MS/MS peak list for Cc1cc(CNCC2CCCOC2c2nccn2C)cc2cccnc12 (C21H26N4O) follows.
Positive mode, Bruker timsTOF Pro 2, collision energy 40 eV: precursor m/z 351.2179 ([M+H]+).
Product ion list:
111.056 0.05, 121.077 0.02, 122.084 0.04, 149.108 0.07, 154.066 0.03, 156.081 1.00, 167.118 0.70, 179.118 0.31, 322.192 0.04
Collision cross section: 188.0
